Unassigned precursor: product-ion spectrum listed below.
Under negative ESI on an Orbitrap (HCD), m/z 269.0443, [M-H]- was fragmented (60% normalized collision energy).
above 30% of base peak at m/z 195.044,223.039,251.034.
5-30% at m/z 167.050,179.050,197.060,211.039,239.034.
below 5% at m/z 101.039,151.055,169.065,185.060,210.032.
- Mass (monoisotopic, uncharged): 270.0528
- PRECURSOR_FORMULA: C15H9O5-
- Elemental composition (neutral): C15H10O5
- What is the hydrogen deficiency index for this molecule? 11
- SMILES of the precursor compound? c1ccc2c(c1)C(=O)c1cc(O)c(CO)c(O)c1C2=O
- What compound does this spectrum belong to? Lucidin
- Which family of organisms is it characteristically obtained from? Rubiaceae
